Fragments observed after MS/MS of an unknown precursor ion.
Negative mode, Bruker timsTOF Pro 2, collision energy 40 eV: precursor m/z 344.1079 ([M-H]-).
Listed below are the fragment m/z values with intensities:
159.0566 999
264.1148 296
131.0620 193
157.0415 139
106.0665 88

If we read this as [M-H]-, the neutral should be 344.1079 + 1.0073 = 345.1152 Da.
Accurate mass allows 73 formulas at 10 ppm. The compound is C17H19N3O3S (+1.3 ppm, 10 rings plus double bonds).
Product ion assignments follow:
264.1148 C16H14N3O-, loss of CH4O2S
159.0566 C9H7N2O-, loss of C8H11NO2S
157.0415 C9H5N2O-, loss of C8H13NO2S
131.0620 C8H7N2-, loss of C9H11NO3S
106.0665 C7H8N-, loss of C10H10N2O3S
Q: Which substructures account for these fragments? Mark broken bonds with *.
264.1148 *N1CCc2c(NC(=O)C(C)c3cccnc3)cccc21
159.0566 *C(=O)Nc1cccc2c1CCN2*
157.0415 *C(=O)Nc1cccc2c1CCN2*
131.0620 *Nc1cccc2c1CCN2*
Candidate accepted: CC(C(=O)Nc1cccc2c1CCN2S(C)(=O)=O)c1cccnc1, C17H19N3O3S.
